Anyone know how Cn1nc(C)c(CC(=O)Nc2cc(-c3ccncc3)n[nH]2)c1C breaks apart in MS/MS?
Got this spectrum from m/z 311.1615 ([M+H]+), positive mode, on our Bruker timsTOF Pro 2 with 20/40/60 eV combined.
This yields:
82.042	23
104.049	5
110.061	6
117.057	2
123.093	27
131.061	3
151.088	6
161.084	36
171.065	6
187.062	14
311.160	100
CCS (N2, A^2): 211.1
